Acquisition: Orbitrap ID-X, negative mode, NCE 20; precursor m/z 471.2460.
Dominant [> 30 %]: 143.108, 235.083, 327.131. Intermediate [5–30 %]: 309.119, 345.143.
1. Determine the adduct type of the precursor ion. [M-H]-
2. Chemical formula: C21H36N4O8
3. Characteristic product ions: 143.108 = fatty acyl carboxylate 8:0
4. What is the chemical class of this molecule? Fatty acid esters
5. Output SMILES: CCCCCCCC(=O)OCC(O)C(OC)C1OC(C(=O)O)=CC(N=C(N)N)C1NC(C)=O
6. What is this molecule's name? Laninamivir octanoate
